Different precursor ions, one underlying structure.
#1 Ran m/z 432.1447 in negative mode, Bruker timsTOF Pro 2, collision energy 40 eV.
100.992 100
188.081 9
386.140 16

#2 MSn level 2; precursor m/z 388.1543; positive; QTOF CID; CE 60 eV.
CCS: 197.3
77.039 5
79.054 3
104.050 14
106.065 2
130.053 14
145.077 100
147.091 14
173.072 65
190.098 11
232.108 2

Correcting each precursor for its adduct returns 387.1465 from 432.1447 as [M+HCOO]-; 387.1470 from 388.1543 as [M+H]+.
formula: C19H22ClN5O2
fragments: from the [M+H]+ precursor, 173.072 C10H9N2O+, 147.091 C9H11N2+, 145.077 C9H9N2+, 130.053 C8H6N2+, 104.050 C7H6N+
smiles: Cc1nc2ccc(C(=O)NC3CC(Cn4cc(Cl)cn4)CC3O)cc2n1C
